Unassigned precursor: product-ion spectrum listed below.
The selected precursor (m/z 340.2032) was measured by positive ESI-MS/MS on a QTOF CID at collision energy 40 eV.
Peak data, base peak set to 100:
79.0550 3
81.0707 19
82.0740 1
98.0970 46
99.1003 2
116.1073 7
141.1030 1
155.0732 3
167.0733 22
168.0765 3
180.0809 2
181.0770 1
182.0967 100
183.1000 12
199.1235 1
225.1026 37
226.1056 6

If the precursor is [M+H]+, then M = 340.2032 - 1.0073 = 339.1959 Da.
27 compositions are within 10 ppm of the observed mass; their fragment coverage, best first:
C20H25N3O2 +3.7 ppm, 82%
C11H27FN7O2P +3.3 ppm, 78%
C10H23F2N9O2 +4.9 ppm, 78%
C25H25N -8.2 ppm, 65%
C13H22FN9O +8.2 ppm, 44%
Highest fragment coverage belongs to C20H25N3O2, which deviates by +3.7 ppm and has RDBE 10.
Breaking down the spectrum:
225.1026 C14H13N2O+, loss of C6H13NO
182.0967 C13H12N+, loss of C7H14N2O2
167.0733 C12H9N+, loss of C8H17N2O2
116.1073 C6H14NO+, loss of C14H12N2O
98.0970 C6H12N+, loss of C14H14N2O2
81.0707 C6H9+, loss of C14H17N3O2
Possible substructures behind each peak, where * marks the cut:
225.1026 *C(=O)NC(C)c1ccc(-c2cccnc2)cc1
182.0967 *C(C)c1ccc(-c2cccnc2)cc1
167.0733 *C(*)c1ccc(-c2cccnc2)cc1
116.1073 *NC1CCCCC1O
Result: 3-(2-hydroxycyclohexyl)-1-{1-[4-(pyridin-3-yl)phenyl]ethyl}urea | C20H25N3O2 | c1ccc(-c2ccc(C(C)NC(=O)NC3CCCCC3O)cc2)cn1
